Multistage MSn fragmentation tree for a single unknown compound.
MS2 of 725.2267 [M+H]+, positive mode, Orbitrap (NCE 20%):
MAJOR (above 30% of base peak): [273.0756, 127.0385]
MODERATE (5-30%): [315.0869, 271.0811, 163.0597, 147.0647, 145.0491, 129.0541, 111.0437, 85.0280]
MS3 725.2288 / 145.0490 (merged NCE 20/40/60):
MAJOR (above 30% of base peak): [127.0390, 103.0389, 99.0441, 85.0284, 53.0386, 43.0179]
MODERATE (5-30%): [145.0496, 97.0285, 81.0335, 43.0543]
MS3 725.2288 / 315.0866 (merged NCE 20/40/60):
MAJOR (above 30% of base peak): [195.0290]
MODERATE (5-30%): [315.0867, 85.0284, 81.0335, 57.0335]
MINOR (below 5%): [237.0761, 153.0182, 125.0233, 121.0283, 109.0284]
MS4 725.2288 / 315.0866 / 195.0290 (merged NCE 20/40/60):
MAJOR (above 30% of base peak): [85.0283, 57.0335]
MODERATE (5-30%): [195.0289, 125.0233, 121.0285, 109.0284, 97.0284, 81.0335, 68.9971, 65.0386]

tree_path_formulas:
C33H41O18+, minus C27H32O14 gives C6H9O4+
C33H41O18+, minus C16H26O12 gives C17H15O6+, minus C8H8O gives C9H7O5+
1. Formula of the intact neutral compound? C33H40O18
2. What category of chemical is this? Phenylpropanoids and polyketides > Flavonoids > Flavonoid glycosides
3. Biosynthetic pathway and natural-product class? Shikimates and Phenylpropanoids > Flavonoids > Flavanones
4. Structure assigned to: Melitidin
5. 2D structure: CC1OC(OC2C(Oc3cc(O)c4c(c3)OC(c3ccc(O)cc3)CC4=O)OC(COC(=O)CC(C)(O)CC(=O)O)C(O)C2O)C(O)C(O)C1O
6. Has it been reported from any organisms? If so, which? Citrus reticulata, Citrus deliciosa
